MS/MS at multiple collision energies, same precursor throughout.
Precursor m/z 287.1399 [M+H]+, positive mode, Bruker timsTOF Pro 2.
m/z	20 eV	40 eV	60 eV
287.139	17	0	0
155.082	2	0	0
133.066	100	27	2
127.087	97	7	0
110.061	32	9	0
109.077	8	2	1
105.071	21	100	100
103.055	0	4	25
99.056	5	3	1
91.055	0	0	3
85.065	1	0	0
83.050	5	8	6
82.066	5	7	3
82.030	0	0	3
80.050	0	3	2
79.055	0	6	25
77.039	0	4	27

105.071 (C8H9+) becomes the base peak at high energy, while 133.066 (C9H9O+) holds that role at low energy.
Main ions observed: 133.066 C9H9O+; 127.087 C6H11N2O+; 105.071 C8H9+; 103.055 C8H7+; 79.055 C6H7+; 77.039 C6H5+. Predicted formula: C16H18N2O3. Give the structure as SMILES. Cc1cccc2c1OC(c1nc(C3CCOCC3)no1)C2. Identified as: 5-(7-methyl-2,3-dihydro-1-benzofuran-2-yl)-3-(oxan-4-yl)-1,2,4-oxadiazole.
